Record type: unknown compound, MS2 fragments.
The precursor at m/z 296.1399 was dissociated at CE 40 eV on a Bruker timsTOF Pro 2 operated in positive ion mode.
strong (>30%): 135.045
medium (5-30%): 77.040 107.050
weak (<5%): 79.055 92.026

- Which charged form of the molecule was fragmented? [M+H]+
- What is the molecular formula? C17H17N3O2
- Functional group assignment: amide; methoxy; nitrile; benzene ring; pyridine
- Canonical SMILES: COc1ccc(C(=O)N(CCC#N)Cc2ccccn2)cc1
